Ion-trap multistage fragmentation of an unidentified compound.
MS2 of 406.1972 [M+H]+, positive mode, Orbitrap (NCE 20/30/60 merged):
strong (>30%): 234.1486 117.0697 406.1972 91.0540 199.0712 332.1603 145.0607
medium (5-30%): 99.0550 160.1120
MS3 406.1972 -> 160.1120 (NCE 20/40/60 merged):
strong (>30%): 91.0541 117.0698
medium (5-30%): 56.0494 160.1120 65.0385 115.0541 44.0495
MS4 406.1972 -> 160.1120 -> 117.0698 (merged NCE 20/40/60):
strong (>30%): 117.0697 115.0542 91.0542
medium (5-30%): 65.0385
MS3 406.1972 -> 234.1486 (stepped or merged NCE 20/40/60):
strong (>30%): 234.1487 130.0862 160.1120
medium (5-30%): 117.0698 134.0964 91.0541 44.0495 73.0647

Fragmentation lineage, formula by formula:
C20H28N3O6+ -(C9H14N2O6)-> C11H14N+ -(C2H5N)-> C9H9+
C20H28N3O6+ -(C6H8N2O4)-> C14H20NO2+
FORMULA: C20H27N3O6
SMILES: CCOC(=O)C(CCc1ccccc1)NC(C)C(=O)N1C(=O)N(C)CC1C(=O)O
NAME: imidapril
